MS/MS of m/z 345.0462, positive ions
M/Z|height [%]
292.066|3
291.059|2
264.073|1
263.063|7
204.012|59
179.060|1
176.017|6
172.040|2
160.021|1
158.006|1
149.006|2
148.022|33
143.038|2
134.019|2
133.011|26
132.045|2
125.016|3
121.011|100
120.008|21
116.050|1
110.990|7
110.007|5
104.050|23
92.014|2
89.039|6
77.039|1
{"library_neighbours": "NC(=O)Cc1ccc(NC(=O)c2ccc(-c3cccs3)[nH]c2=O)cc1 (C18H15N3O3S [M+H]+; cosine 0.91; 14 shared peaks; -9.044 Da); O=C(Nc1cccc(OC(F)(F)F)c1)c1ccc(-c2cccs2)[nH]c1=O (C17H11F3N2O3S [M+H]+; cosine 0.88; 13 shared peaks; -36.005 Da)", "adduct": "[M+H]+", "candidate_formulas": "C17H13ClN2O2S (+0.9 ppm), C19H14Cl2O2 (+5.3 ppm), C8H9F4N6O3P (-6.0 ppm); 132 CHNOPSFCl formulas within 10 ppm", "formula": "C17H13ClN2O2S", "diagnostic_ions": "125.016 = chlorobenzyl", "smiles": "c1ccc(-c2ccc(C(=O)Nc3ccc(Cl)cc3C)c(=O)[nH]2)s1", "instrument": "Bruker timsTOF Pro 2", "collision_energy": "60 eV", "ccs": "261.4"}
